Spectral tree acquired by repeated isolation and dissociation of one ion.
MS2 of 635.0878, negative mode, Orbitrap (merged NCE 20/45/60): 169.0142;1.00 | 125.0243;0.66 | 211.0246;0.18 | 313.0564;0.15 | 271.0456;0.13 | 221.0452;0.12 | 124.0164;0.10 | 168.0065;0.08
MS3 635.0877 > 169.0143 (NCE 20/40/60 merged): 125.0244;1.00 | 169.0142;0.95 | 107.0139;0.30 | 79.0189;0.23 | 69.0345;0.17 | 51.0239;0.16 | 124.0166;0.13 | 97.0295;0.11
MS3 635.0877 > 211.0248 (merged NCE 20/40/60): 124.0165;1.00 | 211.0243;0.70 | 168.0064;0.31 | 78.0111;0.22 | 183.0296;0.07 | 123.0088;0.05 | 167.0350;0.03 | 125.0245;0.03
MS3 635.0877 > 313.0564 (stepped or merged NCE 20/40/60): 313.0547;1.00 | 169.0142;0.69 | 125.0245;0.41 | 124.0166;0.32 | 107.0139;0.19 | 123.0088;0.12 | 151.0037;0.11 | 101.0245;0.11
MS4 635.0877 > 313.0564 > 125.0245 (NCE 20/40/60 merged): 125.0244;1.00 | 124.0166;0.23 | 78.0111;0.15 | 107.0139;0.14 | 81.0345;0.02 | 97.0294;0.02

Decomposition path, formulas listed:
C27H23O18- -(C20H18O13)-> C7H5O5-
C27H23O18- -(C18H16O12)-> C9H7O6-
C27H23O18- -(C14H10O9)-> C13H13O9- -(C7H8O6)-> C6H5O3-
Adduct: [M-H]-
Formula: C27H24O18
Class: Phenylpropanoids and polyketides / Tannins
Name: 1,3,6-Tris-o-(3,4,5-trihydroxybenzoyl)hexopyranose
Smiles: O=C(OCC1OC(OC(=O)c2cc(O)c(O)c(O)c2)C(O)C(OC(=O)c2cc(O)c(O)c(O)c2)C1O)c1cc(O)c(O)c(O)c1
Reported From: Euphorbia lunulata, Euphorbia fischeriana, Euphorbia fischeri
